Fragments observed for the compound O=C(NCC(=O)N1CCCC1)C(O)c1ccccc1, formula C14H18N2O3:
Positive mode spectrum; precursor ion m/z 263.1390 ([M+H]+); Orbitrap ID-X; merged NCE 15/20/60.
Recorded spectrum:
+++ >30%: 72.081 [C4H10N+] 91.055 [C7H7+] 118.066 [C8H8N+] 217.134 [C13H17N2O+] 245.129 [C14H17N2O2+]. ++ 5-30%: 70.065 [C4H8N+] 79.054 [C6H7+] 84.081 [C5H10N+] 129.102 [C6H13N2O+] 146.060 [C9H8NO+] 263.139 [C14H19N2O3+]. + <5%: 107.050 [C7H7O+] 112.076 [C6H10NO+].
